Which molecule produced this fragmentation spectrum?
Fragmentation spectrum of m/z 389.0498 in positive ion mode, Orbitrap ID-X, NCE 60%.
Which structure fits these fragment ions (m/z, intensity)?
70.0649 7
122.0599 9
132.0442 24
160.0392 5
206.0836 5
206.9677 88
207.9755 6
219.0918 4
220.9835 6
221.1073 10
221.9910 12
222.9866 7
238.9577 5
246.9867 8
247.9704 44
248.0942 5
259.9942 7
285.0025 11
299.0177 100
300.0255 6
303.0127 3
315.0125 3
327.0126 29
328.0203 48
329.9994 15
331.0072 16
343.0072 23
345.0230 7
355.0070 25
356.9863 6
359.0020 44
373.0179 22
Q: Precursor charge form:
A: [M+H]+
Q: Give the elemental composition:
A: C18H17BrN2O3
Q: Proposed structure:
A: O(C)c1cc(Nc2ccnc3ccc(Br)cc23)cc(OC)c1OC
Q: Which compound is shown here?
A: SGC-GAK-1
